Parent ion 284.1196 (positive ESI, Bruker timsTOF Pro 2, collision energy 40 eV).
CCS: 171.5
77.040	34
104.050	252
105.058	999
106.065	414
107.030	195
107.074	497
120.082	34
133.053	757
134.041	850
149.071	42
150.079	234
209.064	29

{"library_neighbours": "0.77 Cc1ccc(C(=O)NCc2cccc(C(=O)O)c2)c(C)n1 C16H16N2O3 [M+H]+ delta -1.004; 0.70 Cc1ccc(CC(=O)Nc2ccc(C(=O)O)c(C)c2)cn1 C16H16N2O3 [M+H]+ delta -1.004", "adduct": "[M+H]+", "neutral_mass": "283.1121", "candidate_formulas": "C16H14FN3O (+0.8 ppm), C11H17N5O2S (+7.2 ppm), C10H16F3N3O3 (-7.2 ppm), C12H20ClF2NO2 (-9.7 ppm); 22 CHNOPSFCl formulas within 10 ppm", "formula": "C16H14FN3O", "precursor_ion": "C16H15FN3O+", "fragments": "134.041 C8H5FN+; 133.053 C8H7NO+; 106.065 C7H8N+", "smiles": "Cc1c(NCc2cc(C#N)ccc2F)cccc1C(N)=O"}
